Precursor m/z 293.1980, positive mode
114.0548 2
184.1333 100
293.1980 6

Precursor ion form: [M+H]+. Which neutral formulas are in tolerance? C12H25FN4O3 (-1.2 ppm), C15H24N4O2 (+2.7 ppm), C13H29N2O3P (-2.9 ppm), C14H29ClN2O2 (-3.5 ppm), C15H32OS2 (+4.3 ppm); 6 CHNOPSFCl formulas within 5 ppm. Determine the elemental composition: C15H24N4O2. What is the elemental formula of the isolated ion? C15H25N4O2+. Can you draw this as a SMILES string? CC(Cn1cc(C2CC2)nn1)NC(=O)C1(C)CCCOC1. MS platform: Orbitrap ID-X. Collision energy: NCE 15.
